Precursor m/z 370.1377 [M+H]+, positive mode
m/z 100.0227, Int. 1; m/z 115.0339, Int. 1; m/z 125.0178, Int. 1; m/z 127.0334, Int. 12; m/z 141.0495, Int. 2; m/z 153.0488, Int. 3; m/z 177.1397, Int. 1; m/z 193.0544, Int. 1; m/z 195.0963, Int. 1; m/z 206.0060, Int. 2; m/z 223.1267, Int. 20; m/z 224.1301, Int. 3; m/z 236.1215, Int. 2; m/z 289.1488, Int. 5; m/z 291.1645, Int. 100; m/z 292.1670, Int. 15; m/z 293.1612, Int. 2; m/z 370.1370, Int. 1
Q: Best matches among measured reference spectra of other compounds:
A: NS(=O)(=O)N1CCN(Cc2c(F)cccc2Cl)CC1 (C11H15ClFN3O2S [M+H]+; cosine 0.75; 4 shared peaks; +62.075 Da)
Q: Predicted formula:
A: C15H23N5O2S2
Q: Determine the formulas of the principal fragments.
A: 291.1645 C15H23N4S+; 223.1267 C12H19N2S+; 127.0334 C5H7N2S+
Q: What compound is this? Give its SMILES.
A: c1(C)nc(N2CCC(CCCn3ccnc3)CC2)sc1S(N)(=O)=O
Q: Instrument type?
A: Bruker timsTOF Pro 2
Q: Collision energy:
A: stepped 20/40/60 eV
Q: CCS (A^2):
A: 176.4
